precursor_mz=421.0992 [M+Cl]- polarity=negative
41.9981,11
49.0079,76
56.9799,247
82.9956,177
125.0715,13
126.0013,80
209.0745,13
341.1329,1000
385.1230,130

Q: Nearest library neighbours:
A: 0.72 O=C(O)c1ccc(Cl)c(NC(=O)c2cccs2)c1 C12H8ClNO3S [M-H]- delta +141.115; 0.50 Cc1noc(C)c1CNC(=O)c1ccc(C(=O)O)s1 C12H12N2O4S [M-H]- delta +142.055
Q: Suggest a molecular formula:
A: C20H22N2O4S
Q: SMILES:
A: O=C(O)c1ccc(C(=O)NC2CCN(C(=O)CCc3ccccc3)CC2)s1
Q: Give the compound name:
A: 5-{[1-(3-phenylpropanoyl)piperidin-4-yl]carbamoyl}thiophene-2-carboxylic acid
Q: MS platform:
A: Orbitrap ID-X
Q: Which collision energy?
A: merged NCE 15/20/60
